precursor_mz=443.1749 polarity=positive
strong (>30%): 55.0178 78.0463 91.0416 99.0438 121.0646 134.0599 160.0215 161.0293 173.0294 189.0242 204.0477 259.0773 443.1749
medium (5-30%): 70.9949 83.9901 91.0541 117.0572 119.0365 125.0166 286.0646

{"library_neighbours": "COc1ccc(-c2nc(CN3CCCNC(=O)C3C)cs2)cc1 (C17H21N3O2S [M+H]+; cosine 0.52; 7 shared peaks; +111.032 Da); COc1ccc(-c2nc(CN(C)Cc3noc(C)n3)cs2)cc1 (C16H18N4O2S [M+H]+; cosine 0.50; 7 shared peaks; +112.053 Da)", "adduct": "[M+H]+", "formula": "C22H26N4O4S", "precursor_ion": "C22H27N4O4S+", "fragments": "134.0599 C8H8NO+, 91.0416 C6H5N+, 55.0178 C3H3O+", "class": "Organoheterocyclic compounds > Azoles", "smiles": "COc1ccc(-n2c(N(C)C)nc3cc(C(=O)N4CCC5(CC4)OCCO5)sc32)cc1", "instrument": "Orbitrap ID-X, MSn scans merged into one pseudo-MS2", "collision_energy": "stepped or merged NCE 20/40/60"}
